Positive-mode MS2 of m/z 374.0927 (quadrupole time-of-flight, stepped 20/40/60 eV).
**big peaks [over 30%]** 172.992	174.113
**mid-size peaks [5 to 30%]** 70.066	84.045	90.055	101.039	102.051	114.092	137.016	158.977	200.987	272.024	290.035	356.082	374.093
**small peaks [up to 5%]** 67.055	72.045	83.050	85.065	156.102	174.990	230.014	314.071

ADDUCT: [M+H]+
NEUTRAL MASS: 373.0848
PRECURSOR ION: C17H22Cl2NO4+
FRAGMENTS: 356.082 C17H20Cl2NO3+, 290.035 C12H14Cl2NO3+, 272.024 C12H12Cl2NO2+, 174.113 C8H16NO3+, 172.992 C8H7Cl2+, 158.977 C7H5Cl2+, 137.016 C8H6Cl+, 114.092 C6H12NO+
NEUTRAL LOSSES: H2O (water) to 356.082
FORMULA: C17H21Cl2NO4
RDBE: 7
GROUPS: carboxylic acid; amide; benzene ring; aryl chloride
SMILES: C(CC(=O)N(CCC(=O)O)C1CCOCC1)c1cccc(Cl)c1Cl
